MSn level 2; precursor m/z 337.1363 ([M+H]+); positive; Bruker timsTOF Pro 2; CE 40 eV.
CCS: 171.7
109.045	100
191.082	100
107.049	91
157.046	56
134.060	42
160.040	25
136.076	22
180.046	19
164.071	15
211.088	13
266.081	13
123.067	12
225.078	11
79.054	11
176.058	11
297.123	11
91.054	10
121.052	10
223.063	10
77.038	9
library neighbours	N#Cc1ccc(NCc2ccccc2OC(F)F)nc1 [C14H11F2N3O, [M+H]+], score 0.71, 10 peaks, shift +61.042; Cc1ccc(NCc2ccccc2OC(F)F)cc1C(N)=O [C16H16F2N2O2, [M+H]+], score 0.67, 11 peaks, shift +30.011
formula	C17H18F2N2O3
precursor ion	C17H19F2N2O3+
smiles	CNC(=O)c1ccc(OC)c(NCc2ccccc2OC(F)F)c1
